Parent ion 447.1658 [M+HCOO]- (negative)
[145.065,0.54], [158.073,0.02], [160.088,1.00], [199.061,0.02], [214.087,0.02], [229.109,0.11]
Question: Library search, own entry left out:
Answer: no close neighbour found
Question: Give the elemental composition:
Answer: C21H21F3N4O
Question: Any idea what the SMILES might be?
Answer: Cc1nc2c(cc1C(=O)NC1CC(c3ccc(C(F)(F)F)cc3)C1)c(C)nn2C
Question: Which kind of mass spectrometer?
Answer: Bruker timsTOF Pro 2
Question: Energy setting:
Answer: 60 eV
Question: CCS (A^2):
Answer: 212.3
